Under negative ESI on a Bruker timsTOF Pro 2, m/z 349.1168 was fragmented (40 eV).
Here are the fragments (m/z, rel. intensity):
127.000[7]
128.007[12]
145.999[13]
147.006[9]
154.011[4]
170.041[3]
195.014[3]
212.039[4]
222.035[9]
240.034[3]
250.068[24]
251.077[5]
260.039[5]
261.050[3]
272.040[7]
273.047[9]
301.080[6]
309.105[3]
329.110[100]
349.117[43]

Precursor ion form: [M-H]-
MolecularFormula: C18H17F3N2O2
Which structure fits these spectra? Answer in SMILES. O=C(c1cc(F)c(F)c(O)c1F)N1CCCCCC1c1ccncc1
